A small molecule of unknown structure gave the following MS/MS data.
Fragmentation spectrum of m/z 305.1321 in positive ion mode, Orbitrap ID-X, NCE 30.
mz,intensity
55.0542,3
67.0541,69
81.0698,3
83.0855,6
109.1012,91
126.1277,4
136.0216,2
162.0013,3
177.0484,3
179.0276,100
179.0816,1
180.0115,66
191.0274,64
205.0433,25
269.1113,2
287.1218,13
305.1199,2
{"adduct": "[M+H]+", "neutral_mass": "304.1245", "formula": "C16H20N2O2S", "rdbe": "8", "smiles": "O=C(NCC(O)C1CCCCC1)c1nc2ccccc2s1"}
